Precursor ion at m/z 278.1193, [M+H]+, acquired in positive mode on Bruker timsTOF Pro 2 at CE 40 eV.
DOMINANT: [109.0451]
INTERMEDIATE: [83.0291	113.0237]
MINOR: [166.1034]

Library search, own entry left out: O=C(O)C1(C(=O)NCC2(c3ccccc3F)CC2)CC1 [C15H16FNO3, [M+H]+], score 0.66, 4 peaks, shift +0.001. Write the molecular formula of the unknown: C15H16FNO3. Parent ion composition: C15H17FNO3+. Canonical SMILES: O=C(O)C1CC1C(=O)N(Cc1cccc(F)c1)C1CC1.
